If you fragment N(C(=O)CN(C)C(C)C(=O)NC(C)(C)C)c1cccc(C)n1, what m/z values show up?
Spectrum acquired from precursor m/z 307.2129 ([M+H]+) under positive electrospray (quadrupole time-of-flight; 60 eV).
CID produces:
| m/z | rel. int. | ion |
|---|---|---|
| 65.039 | 8 |  |
| 70.065 | 15 | C4H8N+ |
| 86.060 | 60 | C4H8NO+ |
| 92.050 | 94 | C6H6N+ |
| 94.066 | 9 | C6H8N+ |
| 98.060 | 15 | C5H8NO+ |
| 109.076 | 39 | C6H9N2+ |
| 115.087 | 3 | C5H11N2O+ |
| 121.076 | 100 | C7H9N2+ |
| 135.055 | 11 | C7H7N2O+ |
| 135.092 | 30 | C8H11N2+ |
| 149.071 | 81 | C8H9N2O+ |
